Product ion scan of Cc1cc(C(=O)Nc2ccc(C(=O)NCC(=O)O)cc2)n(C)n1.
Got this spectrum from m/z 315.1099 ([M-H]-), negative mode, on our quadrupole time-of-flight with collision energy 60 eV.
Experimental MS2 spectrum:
92.0501 10
93.0360 10
95.0616 100
115.0290 15
118.0293 98
120.0451 8
147.0267 11
